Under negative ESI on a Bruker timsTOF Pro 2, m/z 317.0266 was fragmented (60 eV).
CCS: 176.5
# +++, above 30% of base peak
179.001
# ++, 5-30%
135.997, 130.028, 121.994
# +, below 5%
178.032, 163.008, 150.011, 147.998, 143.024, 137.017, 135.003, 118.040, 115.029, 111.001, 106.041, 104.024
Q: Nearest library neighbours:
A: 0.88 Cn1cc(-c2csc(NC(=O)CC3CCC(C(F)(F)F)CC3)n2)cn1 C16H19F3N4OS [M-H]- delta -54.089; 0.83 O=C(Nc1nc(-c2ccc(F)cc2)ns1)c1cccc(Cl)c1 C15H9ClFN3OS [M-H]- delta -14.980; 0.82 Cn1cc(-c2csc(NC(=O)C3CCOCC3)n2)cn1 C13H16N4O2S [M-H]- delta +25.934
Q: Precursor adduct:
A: [M-H]-
Q: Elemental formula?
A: C14H11ClN4OS
Q: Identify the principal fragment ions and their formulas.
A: 147.998 C6H2N3S-, 135.997 C7H3ClN-, 111.001 C6H4Cl-
Q: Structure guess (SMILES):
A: c1(NC(=O)c2cccc(Cl)c2)nc(-c2cnn(C)c2)cs1
